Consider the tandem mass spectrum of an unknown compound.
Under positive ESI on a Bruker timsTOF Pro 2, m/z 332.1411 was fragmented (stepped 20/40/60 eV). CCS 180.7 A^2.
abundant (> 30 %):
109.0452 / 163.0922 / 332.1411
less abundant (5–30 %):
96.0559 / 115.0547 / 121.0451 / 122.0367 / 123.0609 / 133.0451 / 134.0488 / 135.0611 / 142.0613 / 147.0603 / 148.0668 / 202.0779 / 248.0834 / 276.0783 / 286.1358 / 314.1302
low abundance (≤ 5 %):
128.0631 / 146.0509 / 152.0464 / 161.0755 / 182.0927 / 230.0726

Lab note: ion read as [M+H]+, so M = 332.1411 - 1.0073 = 331.1338 Da.
Mass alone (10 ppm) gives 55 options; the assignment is C17H18FN3O3, error +1.8 ppm, RDBE 10.
Fragment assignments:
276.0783 C13H11FN3O3+, loss of C4H8
202.0779 C11H9FN3+, loss of C6H10O3
163.0922 C11H12F+, loss of C6H7N3O3
109.0452 C7H6F+, loss of C10H13N3O3; fluorobenzyl
96.0559 C4H6N3+, loss of C13H13FO3
Pieces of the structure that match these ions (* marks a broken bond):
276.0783 *C(*)(C(=O)Nc1ccn(CC(=O)O)n1)c1ccc(F)cc1
163.0922 *C1(c2ccc(F)cc2)CC1(C)C
96.0559 *Cn1ccc(N*)n1
Record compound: 2-{3-[1-(4-fluorophenyl)-2,2-dimethylcyclopropaneamido]-1H-pyrazol-1-yl}acetic acid [C17H18FN3O3] c1(NC(=O)C2(c3ccc(F)cc3)CC2(C)C)ccn(CC(=O)O)n1
